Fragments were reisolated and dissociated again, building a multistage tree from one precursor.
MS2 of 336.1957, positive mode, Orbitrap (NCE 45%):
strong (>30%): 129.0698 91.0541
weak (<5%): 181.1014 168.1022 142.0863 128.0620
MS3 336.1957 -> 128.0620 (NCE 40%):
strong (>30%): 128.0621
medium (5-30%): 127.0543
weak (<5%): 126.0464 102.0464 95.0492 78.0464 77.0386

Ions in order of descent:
C22H26NO2+ -(C12H18NO2)-> C10H8+
adduct: [M+H]+
formula: C22H25NO2
class: Benzene and substituted derivatives / Diphenylmethanes
smiles: C1CC(C(=O)O)CN(CCC=C(c2ccccc2)c2ccccc2)C1
